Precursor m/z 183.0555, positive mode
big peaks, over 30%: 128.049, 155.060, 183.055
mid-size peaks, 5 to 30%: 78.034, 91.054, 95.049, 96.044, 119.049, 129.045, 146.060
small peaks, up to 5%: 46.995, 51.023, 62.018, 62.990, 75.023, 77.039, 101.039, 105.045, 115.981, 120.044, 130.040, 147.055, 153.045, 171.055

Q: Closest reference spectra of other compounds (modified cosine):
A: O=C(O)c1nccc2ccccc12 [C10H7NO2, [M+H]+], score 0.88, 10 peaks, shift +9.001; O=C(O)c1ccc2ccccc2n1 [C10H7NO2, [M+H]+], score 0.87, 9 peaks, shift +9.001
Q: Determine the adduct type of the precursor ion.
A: [M+H]+
Q: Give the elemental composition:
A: C11H6N2O
Q: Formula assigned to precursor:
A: C11H7N2O+
Q: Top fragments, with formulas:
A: 155.060 C10H7N2+, 153.045 C10H5N2+, 78.034 C5H4N+
Q: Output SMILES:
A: O=C1c2ncccc2-c2cccnc21
Q: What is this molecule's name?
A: 1,8-Diazafluoren-9-one
Q: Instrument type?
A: Orbitrap ID-X
Q: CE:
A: NCE 60
